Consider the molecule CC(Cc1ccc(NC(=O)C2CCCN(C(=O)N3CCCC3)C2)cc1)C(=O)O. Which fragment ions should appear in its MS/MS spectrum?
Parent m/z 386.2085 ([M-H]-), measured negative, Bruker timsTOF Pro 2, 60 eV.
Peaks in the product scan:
92.050 (57), 139.087 (100), 203.117 (60), 303.170 (4), 338.049 (7)
Collision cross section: 216.9
